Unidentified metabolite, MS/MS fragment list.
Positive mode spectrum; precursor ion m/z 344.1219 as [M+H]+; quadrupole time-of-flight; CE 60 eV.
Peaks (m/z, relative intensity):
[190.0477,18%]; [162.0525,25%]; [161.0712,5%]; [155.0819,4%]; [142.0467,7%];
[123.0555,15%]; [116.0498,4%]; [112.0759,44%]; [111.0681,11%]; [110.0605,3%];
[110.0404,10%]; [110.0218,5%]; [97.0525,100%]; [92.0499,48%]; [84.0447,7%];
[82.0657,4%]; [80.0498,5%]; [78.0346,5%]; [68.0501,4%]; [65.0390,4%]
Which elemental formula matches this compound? C15H16F3N3O3. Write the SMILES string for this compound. CCc1nc(C)c(C(=O)NCc2cccnc2OCC(F)(F)F)o1.
